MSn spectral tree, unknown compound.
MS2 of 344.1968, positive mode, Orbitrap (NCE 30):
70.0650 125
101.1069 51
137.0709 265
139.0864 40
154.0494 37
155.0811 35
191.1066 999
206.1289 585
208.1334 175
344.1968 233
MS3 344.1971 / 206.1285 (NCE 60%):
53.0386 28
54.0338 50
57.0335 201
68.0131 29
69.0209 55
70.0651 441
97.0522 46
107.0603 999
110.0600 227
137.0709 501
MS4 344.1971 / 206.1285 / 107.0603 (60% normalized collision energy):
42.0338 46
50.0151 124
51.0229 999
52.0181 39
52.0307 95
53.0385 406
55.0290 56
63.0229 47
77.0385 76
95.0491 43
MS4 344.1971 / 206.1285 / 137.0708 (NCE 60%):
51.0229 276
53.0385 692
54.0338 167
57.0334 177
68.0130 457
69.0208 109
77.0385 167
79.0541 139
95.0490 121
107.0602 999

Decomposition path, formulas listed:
C19H26N3O3+, minus C8H10O2 gives C11H16N3O+, minus C5H9NO gives C6H7N2+
C19H26N3O3+, minus C8H10O2 gives C11H16N3O+, minus C4H7N gives C7H9N2O+
1. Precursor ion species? [M+H]+
2. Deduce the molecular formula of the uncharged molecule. C19H25N3O3
3. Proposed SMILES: COc1ccc(C2CCCN2Cc2n[nH]c3c2COCC3)c(OC)c1
